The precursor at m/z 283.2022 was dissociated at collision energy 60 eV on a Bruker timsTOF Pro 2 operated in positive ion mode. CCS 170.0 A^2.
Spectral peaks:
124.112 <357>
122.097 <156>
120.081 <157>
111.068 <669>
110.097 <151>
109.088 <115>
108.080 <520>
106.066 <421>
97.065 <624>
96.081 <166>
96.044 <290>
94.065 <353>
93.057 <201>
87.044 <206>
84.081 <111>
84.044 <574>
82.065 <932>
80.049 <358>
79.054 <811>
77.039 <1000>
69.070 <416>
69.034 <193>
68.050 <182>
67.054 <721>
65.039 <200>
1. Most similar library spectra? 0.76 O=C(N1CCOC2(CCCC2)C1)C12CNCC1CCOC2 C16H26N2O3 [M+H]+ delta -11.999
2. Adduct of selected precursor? [M+H]+
3. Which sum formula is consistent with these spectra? C15H26N2O3
4. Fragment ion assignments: 82.065 C5H8N+; 79.054 C6H7+; 77.039 C6H5+
5. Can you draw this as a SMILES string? C1COCCC12CN(C(=O)NC(C)C1CC1)CC(C)O2
6. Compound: N-[(1R)-1-cyclopropylethyl]-2-methyl-1,9-dioxa-4-azaspiro[5.5]undecane-4-carboxamide
